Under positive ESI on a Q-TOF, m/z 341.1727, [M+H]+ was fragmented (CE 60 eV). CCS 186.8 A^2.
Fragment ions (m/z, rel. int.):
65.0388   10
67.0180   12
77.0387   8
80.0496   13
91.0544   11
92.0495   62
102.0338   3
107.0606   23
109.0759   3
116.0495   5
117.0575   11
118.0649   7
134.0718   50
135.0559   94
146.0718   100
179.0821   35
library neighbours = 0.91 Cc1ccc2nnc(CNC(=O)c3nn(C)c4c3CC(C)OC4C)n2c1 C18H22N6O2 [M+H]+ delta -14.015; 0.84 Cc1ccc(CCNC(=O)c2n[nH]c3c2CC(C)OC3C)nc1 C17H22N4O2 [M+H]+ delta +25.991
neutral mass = 340.1648
candidate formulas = C17H20N6O2 (+1.9 ppm), C14H24ClF3N4 (+3.7 ppm), C22H22F2O (+4.6 ppm), C9H25ClN10S (-5.5 ppm), C21H24O4 (-6.0 ppm); 50 CHNOPSFCl formulas within 10 ppm
formula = C17H20N6O2
precursor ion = C17H21N6O2+
fragments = 179.0821 C9H11N2O2+; 146.0718 C8H8N3+; 135.0559 C7H7N2O+; 134.0718 C7H8N3+; 92.0495 C6H6N+
smiles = Cc1ccc2nnc(CNC(=O)c3n[nH]c4c3CC(C)OC4C)n2c1
